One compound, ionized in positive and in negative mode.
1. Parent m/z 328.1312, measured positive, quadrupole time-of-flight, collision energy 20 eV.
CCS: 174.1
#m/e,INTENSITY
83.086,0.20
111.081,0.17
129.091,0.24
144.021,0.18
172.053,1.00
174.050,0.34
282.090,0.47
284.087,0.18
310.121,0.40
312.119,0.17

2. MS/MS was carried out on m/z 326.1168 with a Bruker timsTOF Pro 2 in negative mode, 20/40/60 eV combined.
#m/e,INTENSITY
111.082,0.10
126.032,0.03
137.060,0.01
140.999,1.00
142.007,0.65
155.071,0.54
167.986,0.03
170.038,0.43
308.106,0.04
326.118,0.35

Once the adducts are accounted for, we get 327.1239 from 328.1312 as [M+H]+, 327.1241 from 326.1168 as [M-H]-.
{"formula": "C16H22ClNO4", "fragments": "from the [M-H]- precursor, 308.106 C16H19ClNO3-, 170.038 C8H9ClNO-, 155.071 C8H11O3-, 142.007 C6H5ClNO-, 111.082 C7H11O-", "smiles": "CCOc1c(Cl)cccc1NC(=O)CC(CC)(CC)C(=O)O", "name": "3-[(3-chloro-2-ethoxyphenyl)carbamoyl]-2,2-diethylpropanoic acid"}
